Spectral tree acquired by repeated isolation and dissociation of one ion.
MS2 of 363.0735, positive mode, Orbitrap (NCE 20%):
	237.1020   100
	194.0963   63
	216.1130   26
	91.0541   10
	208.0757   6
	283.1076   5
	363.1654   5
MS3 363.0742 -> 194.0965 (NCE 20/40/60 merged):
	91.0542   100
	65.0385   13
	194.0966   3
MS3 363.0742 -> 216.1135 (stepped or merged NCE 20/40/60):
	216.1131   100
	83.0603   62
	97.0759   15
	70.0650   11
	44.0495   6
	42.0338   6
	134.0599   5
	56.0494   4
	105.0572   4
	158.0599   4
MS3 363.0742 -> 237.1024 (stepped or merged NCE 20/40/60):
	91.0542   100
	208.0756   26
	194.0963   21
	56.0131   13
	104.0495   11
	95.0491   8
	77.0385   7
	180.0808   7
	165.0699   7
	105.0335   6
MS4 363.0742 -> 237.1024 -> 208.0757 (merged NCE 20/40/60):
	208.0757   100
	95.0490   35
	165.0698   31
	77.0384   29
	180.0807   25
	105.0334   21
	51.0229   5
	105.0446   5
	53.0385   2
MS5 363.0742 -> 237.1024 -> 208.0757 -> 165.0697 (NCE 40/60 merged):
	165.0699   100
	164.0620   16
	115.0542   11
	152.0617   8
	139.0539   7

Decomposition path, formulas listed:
C16H16N2O6P+ -(C2H4NO6P)-> C14H12N+
C16H16N2O6P+ -(CH3O5P)-> C15H13N2O+ -(CH3N)-> C14H10NO+ -(CHNO)-> C13H9+
By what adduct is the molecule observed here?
[M+H]+
Which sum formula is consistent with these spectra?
C16H15N2O6P
What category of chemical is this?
Diphenylmethanes
Candidate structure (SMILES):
O=C1NC(c2ccccc2)(c2ccccc2)C(=O)N1COP(=O)(O)O
Structure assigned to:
Fosphenytoin
